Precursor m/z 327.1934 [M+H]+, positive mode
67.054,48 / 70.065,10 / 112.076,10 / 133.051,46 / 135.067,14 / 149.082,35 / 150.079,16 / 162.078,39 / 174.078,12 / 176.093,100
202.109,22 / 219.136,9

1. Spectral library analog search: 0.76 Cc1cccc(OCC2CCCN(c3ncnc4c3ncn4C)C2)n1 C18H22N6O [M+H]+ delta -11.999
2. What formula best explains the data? C17H22N6O
3. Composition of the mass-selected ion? C17H23N6O+
4. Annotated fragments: 202.109 C10H12N5+; 176.093 C8H10N5+; 162.078 C7H8N5+; 133.051 C6H5N4+; 67.054 C5H7+
5. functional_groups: amide; piperazine; pyrazole; pyrimidine
6. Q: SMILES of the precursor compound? C1CC=CC1CC(=O)N1CCN(c2ncnc3c2cnn3C)CC1
7. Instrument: Bruker timsTOF Pro 2
8. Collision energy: 60 eV
9. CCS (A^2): 179.0
